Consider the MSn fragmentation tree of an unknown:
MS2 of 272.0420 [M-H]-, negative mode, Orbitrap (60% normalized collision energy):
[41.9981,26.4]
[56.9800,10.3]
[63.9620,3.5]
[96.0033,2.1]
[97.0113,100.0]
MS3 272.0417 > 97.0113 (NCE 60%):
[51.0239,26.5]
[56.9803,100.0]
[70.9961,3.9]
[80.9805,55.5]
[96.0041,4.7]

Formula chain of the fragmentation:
C11H14NO3S2- -(C6H9NO3S)-> C5H5S-
formula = C11H15NO3S2
smiles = O=C(NS(=O)(=O)C1(CC)CC1)c1ccc(C)s1
